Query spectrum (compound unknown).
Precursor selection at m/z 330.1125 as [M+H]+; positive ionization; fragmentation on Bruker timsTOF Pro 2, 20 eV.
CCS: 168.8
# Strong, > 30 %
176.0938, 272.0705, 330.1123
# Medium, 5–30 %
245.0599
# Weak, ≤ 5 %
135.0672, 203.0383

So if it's [M+H]+, the molecule itself is 330.1125 - 1.0073 = 329.1052 Da.
Mass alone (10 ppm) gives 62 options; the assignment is C16H16ClN5O, error +2.7 ppm, RDBE 11.
Interpretation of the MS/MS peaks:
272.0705 C13H11ClN5+, loss of C3H6O
176.0938 C8H10N5+, loss of C8H7ClO
For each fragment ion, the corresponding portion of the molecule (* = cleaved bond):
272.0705 *C(CN(*)c1nccn2cnnc12)c1cccc(Cl)c1
The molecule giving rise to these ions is CC1COC(c2cccc(Cl)c2)CN1c1nccn2cnnc12 (C16H16ClN5O).
